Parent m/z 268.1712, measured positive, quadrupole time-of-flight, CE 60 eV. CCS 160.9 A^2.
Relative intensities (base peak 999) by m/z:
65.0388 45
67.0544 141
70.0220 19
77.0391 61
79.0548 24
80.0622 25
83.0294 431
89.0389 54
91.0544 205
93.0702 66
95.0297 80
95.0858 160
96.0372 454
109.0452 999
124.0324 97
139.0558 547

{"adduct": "[M+H]+", "formula": "C15H22FNO2", "smiles": "C(CO)C1(NCc2cc(OC)ccc2F)CCCC1"}
